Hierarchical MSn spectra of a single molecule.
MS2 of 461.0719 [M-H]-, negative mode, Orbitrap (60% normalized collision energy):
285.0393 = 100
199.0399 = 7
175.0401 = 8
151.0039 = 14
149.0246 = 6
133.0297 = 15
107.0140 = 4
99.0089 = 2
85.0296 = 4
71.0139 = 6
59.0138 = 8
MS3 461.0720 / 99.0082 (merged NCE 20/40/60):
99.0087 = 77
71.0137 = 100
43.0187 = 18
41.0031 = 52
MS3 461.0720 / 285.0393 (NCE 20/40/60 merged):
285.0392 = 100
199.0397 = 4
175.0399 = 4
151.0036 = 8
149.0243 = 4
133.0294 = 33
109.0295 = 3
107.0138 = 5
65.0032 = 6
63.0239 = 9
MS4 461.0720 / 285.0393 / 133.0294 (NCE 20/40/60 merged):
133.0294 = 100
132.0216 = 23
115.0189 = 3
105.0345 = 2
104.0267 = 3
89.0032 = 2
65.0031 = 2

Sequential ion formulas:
C21H17O12-, minus C17H14O9 gives C4H3O3-
C21H17O12-, minus C6H8O6 gives C15H9O6-, minus C7H4O4 gives C8H5O2-
Question: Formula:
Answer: C21H18O12
Question: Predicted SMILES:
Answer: O=C(O)C1OC(Oc2cc(O)c3c(=O)cc(-c4ccc(O)c(O)c4)oc3c2)C(O)C(O)C1O
Question: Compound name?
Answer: Luteolin-7-glucuronide
Question: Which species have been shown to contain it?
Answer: Cynara cardunculus, Sonchus arvensis, Tanacetum parthenium and others
